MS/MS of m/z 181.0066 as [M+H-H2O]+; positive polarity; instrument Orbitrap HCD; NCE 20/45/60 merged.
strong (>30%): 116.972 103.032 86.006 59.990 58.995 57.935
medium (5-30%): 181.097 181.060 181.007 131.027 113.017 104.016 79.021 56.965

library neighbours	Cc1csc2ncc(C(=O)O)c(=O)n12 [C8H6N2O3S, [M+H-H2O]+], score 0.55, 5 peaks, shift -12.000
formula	C7H6N2O3S
smiles	O=C(O)c1cnc2n(c1=O)CCS2
